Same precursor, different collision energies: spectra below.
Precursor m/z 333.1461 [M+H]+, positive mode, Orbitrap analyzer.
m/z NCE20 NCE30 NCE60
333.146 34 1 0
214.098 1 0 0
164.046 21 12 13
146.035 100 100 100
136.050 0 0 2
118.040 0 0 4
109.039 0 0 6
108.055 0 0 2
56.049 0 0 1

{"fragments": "146.035 C7H4N3O+", "formula": "C18H16N6O", "smiles": "Cc1cc(C)n(-c2cccc(NC(=O)c3cnn4cccnc34)c2)n1"}
